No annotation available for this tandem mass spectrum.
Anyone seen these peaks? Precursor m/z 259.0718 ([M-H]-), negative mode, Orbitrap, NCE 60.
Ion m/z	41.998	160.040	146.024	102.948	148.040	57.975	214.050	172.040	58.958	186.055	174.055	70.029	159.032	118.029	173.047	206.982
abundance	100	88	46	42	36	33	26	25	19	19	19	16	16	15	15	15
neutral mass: 260.0797
precursor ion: C13H11N2O4-
formula: C13H12N2O4
smiles: O=C1CCC(N2Cc3ccc(O)cc3C2=O)C(=O)N1
